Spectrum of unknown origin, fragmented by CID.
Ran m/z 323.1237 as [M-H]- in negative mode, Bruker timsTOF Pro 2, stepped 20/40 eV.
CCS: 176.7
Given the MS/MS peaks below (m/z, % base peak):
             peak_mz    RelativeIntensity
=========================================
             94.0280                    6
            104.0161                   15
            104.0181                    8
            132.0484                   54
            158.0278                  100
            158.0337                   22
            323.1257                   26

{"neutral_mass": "324.1308", "precursor_ion": "C16H20FN2O2S-", "formula": "C16H21FN2O2S", "rdbe": "7", "smiles": "O=C(NCC1(O)CCSC1)NCC1(c2ccccc2F)CC1"}
